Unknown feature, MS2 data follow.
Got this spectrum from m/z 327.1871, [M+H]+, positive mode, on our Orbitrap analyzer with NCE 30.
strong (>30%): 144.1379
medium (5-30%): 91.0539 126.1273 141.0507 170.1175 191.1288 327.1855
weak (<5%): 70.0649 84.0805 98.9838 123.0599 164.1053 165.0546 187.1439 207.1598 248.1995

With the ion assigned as [M+H]+, the free molecule has mass 327.1871 - 1.0073 = 326.1798.
14 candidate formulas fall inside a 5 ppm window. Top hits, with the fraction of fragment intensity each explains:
C13H31N2O3PS +1.6 ppm, 78%
C17H24F2N2O2 -2.3 ppm, 88%
C12H27FN4O3S +3.2 ppm, 78%
In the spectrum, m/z 141.0507 is attributed to C8H7F2+ from C17H24F2N2O2, which C13H31N2O3PS cannot reproduce.
Since C17H24F2N2O2 explains more fragment intensity than any rival, it was chosen (-2.3 ppm, RDBE 6).
Peak-by-peak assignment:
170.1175 C9H16NO2+, loss of C8H9F2N
144.1379 C8H18NO+, loss of C9H7F2NO
141.0507 C8H7F2+, loss of C9H18N2O2
126.1273 C8H16N+, loss of C9H9F2NO2
91.0539 C7H7+, loss of C10H18F2N2O2; benzyl/tropylium
This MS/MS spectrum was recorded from CCC1(CO)CCN(C(=O)NC(C)c2ccc(F)cc2F)CC1, which has the formula C17H24F2N2O2.
